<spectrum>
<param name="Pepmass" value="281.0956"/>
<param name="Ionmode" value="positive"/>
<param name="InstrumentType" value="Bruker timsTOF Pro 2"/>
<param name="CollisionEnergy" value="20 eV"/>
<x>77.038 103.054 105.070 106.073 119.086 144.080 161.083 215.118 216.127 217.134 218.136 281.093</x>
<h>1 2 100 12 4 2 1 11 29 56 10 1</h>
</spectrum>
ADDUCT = [M+H]+
FORMULA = C13H16N2O3S
SMILES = CCc1nnc(CS(=O)(=O)Cc2cccc(C)c2)o1
